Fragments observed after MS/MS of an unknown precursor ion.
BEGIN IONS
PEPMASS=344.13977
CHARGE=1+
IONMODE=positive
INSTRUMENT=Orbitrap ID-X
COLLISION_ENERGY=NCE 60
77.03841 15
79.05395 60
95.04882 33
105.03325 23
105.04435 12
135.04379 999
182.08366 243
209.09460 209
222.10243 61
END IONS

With [M+H]+ as the ion type, we get M = 344.13977 - 1.0073 = 343.1325.
Of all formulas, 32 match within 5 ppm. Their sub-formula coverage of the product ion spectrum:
C13H19ClFN7O +0.4 ppm, 100%
C21H17N3O2 +1.2 ppm, 100%
C18H18FN3O3 -2.1 ppm, 100%
C11H15F2N9O2 +2.4 ppm, 100%
Parsimony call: C21H17N3O2 (+1.2 ppm, RDBE 15) beats C18H18FN3O3, which covers the fragments equally but needs more heteroatom kinds.
Assign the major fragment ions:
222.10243 C14H12N3+, loss of C7H6O2
209.09460 C13H11N3+, loss of C8H7O2
135.04379 C8H7O2+, loss of C13H11N3; methylenedioxybenzyl or methoxybenzoyl
95.04882 C6H7O+, loss of C15H11N3O
79.05395 C6H7+, loss of C15H11N3O2
Bond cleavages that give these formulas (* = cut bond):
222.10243 *CNc1cccc(-c2nc3ccccc3[nH]2)c1
209.09460 *Nc1cccc(-c2nc3ccccc3[nH]2)c1
135.04379 *Cc1ccc2c(c1)OCO2
79.05395 *c1cccc(*)c1
The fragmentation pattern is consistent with c1cc(NCc2ccc3c(c2)OCO3)cc(-c2nc3ccccc3[nH]2)c1, formula C21H17N3O2.
